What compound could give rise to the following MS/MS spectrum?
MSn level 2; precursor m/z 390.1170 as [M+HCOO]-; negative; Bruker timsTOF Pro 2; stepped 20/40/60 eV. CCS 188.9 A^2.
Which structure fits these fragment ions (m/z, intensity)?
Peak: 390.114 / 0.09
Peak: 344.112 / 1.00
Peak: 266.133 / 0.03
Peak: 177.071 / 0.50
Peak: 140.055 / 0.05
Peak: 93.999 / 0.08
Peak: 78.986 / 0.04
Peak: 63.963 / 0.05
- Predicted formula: C14H23N3O3S2
- Annotation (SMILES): Cc1ccc(C(C)NC(=O)NC2CCCN(S(C)(=O)=O)C2)s1
